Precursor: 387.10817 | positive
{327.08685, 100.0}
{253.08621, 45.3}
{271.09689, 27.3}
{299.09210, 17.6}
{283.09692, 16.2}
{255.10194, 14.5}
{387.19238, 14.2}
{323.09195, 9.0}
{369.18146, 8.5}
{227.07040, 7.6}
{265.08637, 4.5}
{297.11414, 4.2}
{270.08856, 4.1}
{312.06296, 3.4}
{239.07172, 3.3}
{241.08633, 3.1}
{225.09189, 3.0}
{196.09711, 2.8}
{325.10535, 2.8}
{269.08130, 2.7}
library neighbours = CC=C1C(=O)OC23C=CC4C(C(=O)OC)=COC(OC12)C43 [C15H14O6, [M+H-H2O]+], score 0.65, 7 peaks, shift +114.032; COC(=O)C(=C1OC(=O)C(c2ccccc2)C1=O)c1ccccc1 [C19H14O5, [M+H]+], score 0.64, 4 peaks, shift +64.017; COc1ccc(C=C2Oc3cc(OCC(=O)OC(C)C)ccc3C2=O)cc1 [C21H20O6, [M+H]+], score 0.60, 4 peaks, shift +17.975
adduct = [M+H]+
neutral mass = 386.1002
candidate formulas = C20H18O8 (+1.9 ppm), C11H15ClF4N8O (+4.0 ppm), C19H13F3N4O2 (+4.7 ppm); 81 CHNOPSFCl formulas within 5 ppm
formula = C20H18O8
fragments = 327.08685 C18H15O6+, 299.09210 C17H15O5+, 283.09692 C17H15O4+, 271.09689 C16H15O4+, 253.08621 C16H13O3+
neutral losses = C2H4O2 (acetic acid) to 327.08685
smiles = COc1cc(C2=CC(=O)OC2CC(=O)O)c(OC)c(O)c1-c1ccc(O)cc1
instrument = Orbitrap ID-X
collision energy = 30% (normalized)
